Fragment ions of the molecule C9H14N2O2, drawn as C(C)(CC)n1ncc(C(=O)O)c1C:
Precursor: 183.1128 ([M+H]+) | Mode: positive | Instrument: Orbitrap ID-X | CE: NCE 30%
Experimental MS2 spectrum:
big peaks (above 30% of base peak) at m/z 127.050 [C5H7N2O2+].
mid-size peaks (5-30%) at m/z 57.070 [C4H9+]	83.060 [C4H7N2+]	97.076 [C5H9N2+]	109.039 [C5H5N2O+]	123.091 [C7H11N2+]	183.113 [C9H15N2O2+].
